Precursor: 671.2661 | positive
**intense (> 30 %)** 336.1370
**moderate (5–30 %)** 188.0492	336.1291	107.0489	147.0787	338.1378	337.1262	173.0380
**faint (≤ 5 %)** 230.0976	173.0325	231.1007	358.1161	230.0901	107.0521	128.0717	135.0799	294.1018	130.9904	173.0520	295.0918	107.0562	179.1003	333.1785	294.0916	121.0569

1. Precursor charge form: [2M+H]+
2. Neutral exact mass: 335.1304
3. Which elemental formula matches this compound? C16H21N3O3S
4. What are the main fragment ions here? 173.0380 C6H9N2O2S+, 147.0787 C10H11O+, 107.0489 C7H7O+
5. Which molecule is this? 2-methyl-4-{[1-(propan-2-yl)-1H-pyrazol-4-yl]sulfonyl}-2,3,4,5-tetrahydro-1,4-benzoxazepine
6. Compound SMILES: CC1CN(S(=O)(=O)c2cnn(C(C)C)c2)Cc2ccccc2O1
7. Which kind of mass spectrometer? Bruker timsTOF Pro 2
8. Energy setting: 20/40/60 eV combined
